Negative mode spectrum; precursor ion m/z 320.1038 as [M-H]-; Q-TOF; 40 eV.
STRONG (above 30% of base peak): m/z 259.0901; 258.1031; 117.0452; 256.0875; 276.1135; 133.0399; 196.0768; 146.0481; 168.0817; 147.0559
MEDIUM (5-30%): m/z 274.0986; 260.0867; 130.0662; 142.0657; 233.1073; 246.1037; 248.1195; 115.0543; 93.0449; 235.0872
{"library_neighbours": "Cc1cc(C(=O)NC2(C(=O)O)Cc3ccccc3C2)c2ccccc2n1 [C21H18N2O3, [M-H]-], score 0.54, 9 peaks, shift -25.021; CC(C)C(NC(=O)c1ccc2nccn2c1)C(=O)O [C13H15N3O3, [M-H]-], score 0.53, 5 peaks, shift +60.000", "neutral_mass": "321.1113", "candidate_formulas": "C18H15N3O3 (-0.8 ppm), C10H22ClF2N3O2S (+6.7 ppm), C9H22Cl2FN5O2 (-7.4 ppm), C9H20N7O2PS (-8.1 ppm); 52 CHNOPSFCl formulas within 10 ppm", "formula": "C18H15N3O3", "fragments": "276.1135 C17H14N3O-, 258.1031 C17H12N3-, 256.0875 C17H10N3-, 146.0481 C8H6N2O-, 117.0452 C7H5N2-", "smiles": "c1cnc2ccc(C(=O)N3Cc4ccccc4CC3C(=O)O)cn12"}
